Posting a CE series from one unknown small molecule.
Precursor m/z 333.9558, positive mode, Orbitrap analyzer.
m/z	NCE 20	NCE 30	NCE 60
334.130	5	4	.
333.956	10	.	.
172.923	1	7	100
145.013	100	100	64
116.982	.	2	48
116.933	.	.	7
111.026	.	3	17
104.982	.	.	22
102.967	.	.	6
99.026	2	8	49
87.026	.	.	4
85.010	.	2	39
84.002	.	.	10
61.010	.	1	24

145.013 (C6H9S2+) is most intense at low collision energy but is overtaken by 172.923 (C5H2BrO2+) at high collision energy.
adduct	[M+H-H2O]+
fragments	172.923 C5H2BrO2+, 145.013 C6H9S2+, 116.982 C4H5S2+, 111.026 C6H7S+, 104.982 C3H5S2+, 99.026 C5H7S+, 85.010 C4H5S+, 84.002 C4H4S+
formula	C11H14BrNO3S2
name	5-Bromo-N-[(6-hydroxy-1,4-dithiepan-6-yl)methyl]furan-2-carboxamide
smiles	O=C(NCC1(O)CSCCSC1)c1ccc(Br)o1
